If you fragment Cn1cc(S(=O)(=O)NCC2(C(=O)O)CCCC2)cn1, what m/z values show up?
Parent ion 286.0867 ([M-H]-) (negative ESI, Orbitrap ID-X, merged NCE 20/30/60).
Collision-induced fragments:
[160.0179:100.0] C4H6N3O2S-;[77.9649:58.8] NO2S-;[286.0860:41.3] C11H16N3O4S-;[81.0453:20.4] C4H5N2-
